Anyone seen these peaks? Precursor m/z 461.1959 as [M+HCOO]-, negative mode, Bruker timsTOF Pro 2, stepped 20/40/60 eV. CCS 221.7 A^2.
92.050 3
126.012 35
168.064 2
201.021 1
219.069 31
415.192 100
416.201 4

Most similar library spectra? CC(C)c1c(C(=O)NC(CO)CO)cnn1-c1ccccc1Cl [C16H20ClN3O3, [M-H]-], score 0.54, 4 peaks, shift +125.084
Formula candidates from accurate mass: C18H34ClFO7 (0.0 ppm), C22H29ClN4O2 (-0.5 ppm), C13H33N6O5PS (+1.5 ppm), C16H30F2N2O8 (+1.6 ppm), C22H31F3O2S (-4.8 ppm); 118 CHNOPSFCl formulas within 10 ppm
MolecularFormula: C22H29ClN4O2
Which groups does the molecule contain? amide; benzene ring; piperidine; pyrazole; aryl chloride
In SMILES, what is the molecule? CC(C)C(=O)N1CCC(NC(=O)c2cnn(-c3cccc(Cl)c3)c2C(C)C)CC1
